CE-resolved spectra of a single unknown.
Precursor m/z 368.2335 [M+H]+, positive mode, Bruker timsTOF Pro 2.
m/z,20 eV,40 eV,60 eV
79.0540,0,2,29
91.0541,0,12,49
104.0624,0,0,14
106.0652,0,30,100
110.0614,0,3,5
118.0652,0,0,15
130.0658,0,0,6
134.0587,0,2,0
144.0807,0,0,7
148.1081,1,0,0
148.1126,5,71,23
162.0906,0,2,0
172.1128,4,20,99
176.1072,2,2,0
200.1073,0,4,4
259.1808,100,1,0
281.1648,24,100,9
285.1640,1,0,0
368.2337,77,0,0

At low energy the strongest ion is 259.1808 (C16H23N2O+), but at high energy 106.0652 (C7H8N+) outgrows it.
formula	C22H29N3O2
name	2-{4-[(3-methylpyridin-4-yl)oxy]piperidin-1-yl}-2-phenyl-N-(propan-2-yl)acetamide
smiles	Cc1cnccc1OC1CCN(C(C(=O)NC(C)C)c2ccccc2)CC1
